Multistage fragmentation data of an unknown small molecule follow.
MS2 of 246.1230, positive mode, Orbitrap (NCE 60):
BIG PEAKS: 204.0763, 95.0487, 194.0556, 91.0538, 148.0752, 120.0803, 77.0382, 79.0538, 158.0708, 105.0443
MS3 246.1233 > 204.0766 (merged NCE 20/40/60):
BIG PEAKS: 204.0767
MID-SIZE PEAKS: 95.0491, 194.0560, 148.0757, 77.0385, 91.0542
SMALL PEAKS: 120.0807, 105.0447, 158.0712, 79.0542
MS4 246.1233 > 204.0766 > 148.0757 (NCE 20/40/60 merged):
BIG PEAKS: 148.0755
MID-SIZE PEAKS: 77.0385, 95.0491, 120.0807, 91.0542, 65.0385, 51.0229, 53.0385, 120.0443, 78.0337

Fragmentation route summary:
C13H16N3O2+ -(C3H6)-> C10H10N3O2+ -(CN2O)-> C9H10NO+
Adduct: [M+H]+
Formula: C13H15N3O2
Smiles: CC(C)n1ncc2c(C(=O)O)cc(C3CC3)nc21
